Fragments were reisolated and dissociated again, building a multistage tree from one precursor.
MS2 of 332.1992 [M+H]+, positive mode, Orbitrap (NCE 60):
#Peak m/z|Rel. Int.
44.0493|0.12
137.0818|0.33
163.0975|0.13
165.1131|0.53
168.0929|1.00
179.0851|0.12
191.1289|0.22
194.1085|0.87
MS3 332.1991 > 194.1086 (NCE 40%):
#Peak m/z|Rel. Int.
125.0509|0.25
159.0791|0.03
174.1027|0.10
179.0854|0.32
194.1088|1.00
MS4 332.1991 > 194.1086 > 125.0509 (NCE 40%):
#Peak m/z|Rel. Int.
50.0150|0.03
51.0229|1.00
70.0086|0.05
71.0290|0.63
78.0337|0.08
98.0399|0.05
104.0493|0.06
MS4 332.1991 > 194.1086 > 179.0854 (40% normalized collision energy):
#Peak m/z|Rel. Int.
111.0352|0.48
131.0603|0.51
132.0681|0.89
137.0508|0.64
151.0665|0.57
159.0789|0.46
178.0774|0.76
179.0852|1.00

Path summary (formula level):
C16H23FN7+ -(C6H10N4)-> C10H13FN3+ -(C4H7N)-> C6H6FN2+
C16H23FN7+ -(C6H10N4)-> C10H13FN3+ -(CH3)-> C9H10FN3+
What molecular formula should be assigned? C16H22FN7
Structure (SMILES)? CCNc1nccc(N2CCN(c3ncnc(CC)c3F)CC2)n1
